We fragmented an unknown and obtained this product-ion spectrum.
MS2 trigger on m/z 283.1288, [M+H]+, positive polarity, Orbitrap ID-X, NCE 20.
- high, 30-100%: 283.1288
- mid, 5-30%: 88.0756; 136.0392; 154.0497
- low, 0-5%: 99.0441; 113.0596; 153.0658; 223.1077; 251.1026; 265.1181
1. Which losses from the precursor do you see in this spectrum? C2H4O2 (acetic acid) to 223.1077
2. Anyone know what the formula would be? C13H18N2O5
3. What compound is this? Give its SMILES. COCC(C)(CC(=O)O)NC(=O)c1ccc(=O)n(C)c1
